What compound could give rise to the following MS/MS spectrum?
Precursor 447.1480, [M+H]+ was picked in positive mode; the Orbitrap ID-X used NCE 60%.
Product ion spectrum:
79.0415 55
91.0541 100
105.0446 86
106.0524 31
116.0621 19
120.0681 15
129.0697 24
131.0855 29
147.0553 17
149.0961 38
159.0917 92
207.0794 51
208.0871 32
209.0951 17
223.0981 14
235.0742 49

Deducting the [M+H]+ adduct from the precursor gives 447.1480 - 1.0073 = 446.1407 Da.
Mass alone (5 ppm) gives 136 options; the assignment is C24H22N4O3S, error -1.2 ppm, RDBE 16.
Fragment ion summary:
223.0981 C13H11N4+, loss of C11H12O3S
208.0871 C13H10N3+, loss of C11H13NO3S
131.0855 C10H11+, loss of C14H12N4O3S
129.0697 C10H9+, loss of C14H14N4O3S
116.0621 C9H8+, loss of C15H15N4O3S
91.0541 C7H7+, loss of C17H16N4O3S; benzyl/tropylium
79.0415 C5H5N+, loss of C19H18N3O3S
Bond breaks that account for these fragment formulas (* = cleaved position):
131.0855 *c1ccc2c(c1)CCCC2
129.0697 *c1ccc2c(c1)CCCC2
91.0541 *Cc1ccccc1*
79.0415 *c1cccnc1
Spectrum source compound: c1ccncc1-c1noc(Cc2ccccc2NS(=O)(=O)c2ccc3c(c2)CCCC3)n1, C24H22N4O3S.
